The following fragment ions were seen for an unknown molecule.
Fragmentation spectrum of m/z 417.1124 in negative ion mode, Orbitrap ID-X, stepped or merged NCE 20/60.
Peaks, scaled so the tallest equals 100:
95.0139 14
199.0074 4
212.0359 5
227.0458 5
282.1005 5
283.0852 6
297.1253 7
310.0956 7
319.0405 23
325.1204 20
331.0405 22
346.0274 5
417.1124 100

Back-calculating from [M-H]-, 417.1124 + 1.0073 yields a neutral mass of 418.1197 Da.
114 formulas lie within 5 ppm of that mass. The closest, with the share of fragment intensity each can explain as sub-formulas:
C20H22N2O6S -0.4 ppm, 100%
C18H16F2N6O4 -1.0 ppm, 96%
C19H28FO3PS2 -1.1 ppm, 92%
C21H15FN6O3 +1.7 ppm, 96%
Since C20H22N2O6S explains more fragment intensity than any rival, it was chosen (-0.4 ppm, RDBE 11).
Can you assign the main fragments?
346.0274 C15H10N2O6S-, loss of C5H11
331.0405 C15H11N2O5S-, loss of C5H10O
319.0405 C14H11N2O5S-, loss of C6H10O
199.0074 C8H7O4S-, loss of C12H14N2O2
Fragment-to-structure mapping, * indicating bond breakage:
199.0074 *S(=O)(=O)c1ccc2c(c1)OCCO2
This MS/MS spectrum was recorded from COc1cc(NS(=O)(=O)c2ccc3c(c2)OCCO3)ccc1N1CCCCC1=O, which has the formula C20H22N2O6S.
